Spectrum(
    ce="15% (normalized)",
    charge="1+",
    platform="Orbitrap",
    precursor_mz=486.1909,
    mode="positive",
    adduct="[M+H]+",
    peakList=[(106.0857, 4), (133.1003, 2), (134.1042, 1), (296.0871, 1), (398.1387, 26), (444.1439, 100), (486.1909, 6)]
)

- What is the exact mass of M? 485.1838
- Formulas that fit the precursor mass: C29H27NO6 (-0.4 ppm), C25H24ClN9 (-1.4 ppm), C19H34ClFN3O6P (-4.4 ppm), C12H30F3N9O4S2 (+4.5 ppm); 132 CHNOPSFCl formulas within 5 ppm
- What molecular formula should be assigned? C29H27NO6
- Precursor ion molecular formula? C29H28NO6+
- Label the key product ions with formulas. 444.1439 C26H22NO6+; 398.1387 C25H20NO4+
- Identify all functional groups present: ester, amide, benzene ring
- Name: EiM07-30168
- Structure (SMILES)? CC(C)OC(=O)C(Cc1ccccc1)NC(=O)COc1ccc2c(-c3ccccc3)cc(=O)oc2c1
